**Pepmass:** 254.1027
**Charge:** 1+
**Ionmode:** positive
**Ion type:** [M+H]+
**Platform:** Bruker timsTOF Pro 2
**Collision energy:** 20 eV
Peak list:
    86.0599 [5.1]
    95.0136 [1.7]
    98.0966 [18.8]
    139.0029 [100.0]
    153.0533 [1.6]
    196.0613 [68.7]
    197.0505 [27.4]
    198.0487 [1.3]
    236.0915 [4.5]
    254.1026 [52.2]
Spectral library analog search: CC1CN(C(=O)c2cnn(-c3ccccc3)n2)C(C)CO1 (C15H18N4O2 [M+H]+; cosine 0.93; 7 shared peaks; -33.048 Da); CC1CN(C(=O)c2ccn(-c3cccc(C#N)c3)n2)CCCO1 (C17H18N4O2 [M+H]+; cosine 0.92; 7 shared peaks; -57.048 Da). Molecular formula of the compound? C12H15NO5. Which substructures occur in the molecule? carboxylic acid, amide, morpholine, furan. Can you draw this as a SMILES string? CC1CN(C(=O)c2ccc(C(=O)O)o2)C(C)CO1.
